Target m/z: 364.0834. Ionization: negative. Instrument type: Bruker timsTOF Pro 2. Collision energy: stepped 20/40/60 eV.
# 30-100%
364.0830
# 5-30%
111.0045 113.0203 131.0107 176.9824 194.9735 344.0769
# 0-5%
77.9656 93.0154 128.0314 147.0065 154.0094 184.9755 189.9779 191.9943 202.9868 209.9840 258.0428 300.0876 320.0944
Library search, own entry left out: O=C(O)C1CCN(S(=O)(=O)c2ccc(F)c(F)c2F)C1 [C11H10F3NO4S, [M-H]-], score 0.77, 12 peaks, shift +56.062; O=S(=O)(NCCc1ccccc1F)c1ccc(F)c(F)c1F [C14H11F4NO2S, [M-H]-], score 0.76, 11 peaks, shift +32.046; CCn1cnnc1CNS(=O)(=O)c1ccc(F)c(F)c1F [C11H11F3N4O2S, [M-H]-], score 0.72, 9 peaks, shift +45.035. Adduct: [M-H]-. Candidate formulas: C15H18F3NO4S (-0.5 ppm), C20H15NO6 (+2.0 ppm), C15H16ClN5O4 (+4.4 ppm), C9H16F4N5O4P (+8.4 ppm), C16H11N7O4 (+9.4 ppm); 119 CHNOPSFCl formulas within 10 ppm. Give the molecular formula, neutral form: C15H18F3NO4S. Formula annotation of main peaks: 344.0769 C15H16F2NO4S-, 300.0876 C14H16F2NO2S-, 209.9840 C6H3F3NO2S-, 194.9735 C6H2F3O2S-, 176.9824 C6H3F2O2S-, 131.0107 C6H2F3-, 113.0203 C6H3F2-, 111.0045 C6HF2-. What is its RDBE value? 6. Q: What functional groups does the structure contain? carboxylic acid; sulfonamide; benzene ring; piperidine; aryl fluoride. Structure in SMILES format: CC(CC(=O)O)C1CCCN(S(=O)(=O)c2ccc(F)c(F)c2F)C1.
